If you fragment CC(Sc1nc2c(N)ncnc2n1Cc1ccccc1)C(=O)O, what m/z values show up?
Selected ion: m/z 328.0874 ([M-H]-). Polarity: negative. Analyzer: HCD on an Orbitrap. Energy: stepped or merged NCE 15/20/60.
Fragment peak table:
strong, over 30%: 165.0105 256.0652 [C12H10N5S-]
medium, 5 to 30%: 65.0139 149.0334 222.0774 [C12H8N5-] 224.0932 [C12H10N5-] 240.0880 284.0966 [C14H14N5S-]
